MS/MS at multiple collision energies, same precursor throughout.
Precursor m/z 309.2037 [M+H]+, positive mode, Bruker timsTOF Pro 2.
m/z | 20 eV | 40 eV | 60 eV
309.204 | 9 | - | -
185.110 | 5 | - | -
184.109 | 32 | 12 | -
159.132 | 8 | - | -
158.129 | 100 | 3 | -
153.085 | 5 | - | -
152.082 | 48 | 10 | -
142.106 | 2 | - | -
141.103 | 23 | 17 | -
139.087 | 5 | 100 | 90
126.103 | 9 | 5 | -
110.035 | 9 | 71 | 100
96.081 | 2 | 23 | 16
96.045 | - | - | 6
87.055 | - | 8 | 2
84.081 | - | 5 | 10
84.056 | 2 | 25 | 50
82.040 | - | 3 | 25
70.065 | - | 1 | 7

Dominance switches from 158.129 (C7H16N3O+) to 110.035 (C4H4N3O+) across the collision energy range.
FRAGMENTS	184.109 C8H14N3O2+, 158.129 C7H16N3O+, 152.082 C7H10N3O+, 141.103 C7H13N2O+, 139.087 C7H11N2O+, 110.035 C4H4N3O+, 96.081 C6H10N+, 84.056 C3H6N3+
FORMULA	C14H24N6O2
NAME	2-[4-({[1-(propan-2-yl)-1H-pyrazol-5-yl]carbamoyl}amino)piperidin-1-yl]acetamide
SMILES	CC(C)n1nccc1NC(=O)NC1CCN(CC(N)=O)CC1
